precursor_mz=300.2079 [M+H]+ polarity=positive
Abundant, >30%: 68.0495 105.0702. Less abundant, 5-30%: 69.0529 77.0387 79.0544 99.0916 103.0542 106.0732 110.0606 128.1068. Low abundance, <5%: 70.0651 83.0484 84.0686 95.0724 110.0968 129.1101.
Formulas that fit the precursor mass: C10H27ClFN7 (+1.9 ppm), C16H30NO2P (-2.6 ppm), C18H25N3O (+2.9 ppm), C12H27F2N3O3 (-4.8 ppm); 11 CHNOPSFCl formulas within 10 ppm. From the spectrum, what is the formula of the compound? C18H25N3O. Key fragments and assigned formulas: 105.0702 C8H9+; 77.0387 C6H5+; 68.0495 C4H6N+. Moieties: tertiary amine, benzene ring, piperazine. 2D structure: Cc1noc(C)c1CN1CCN(CCc2ccccc2)CC1. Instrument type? Bruker timsTOF Pro 2. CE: 60 eV. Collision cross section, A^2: 176.4.
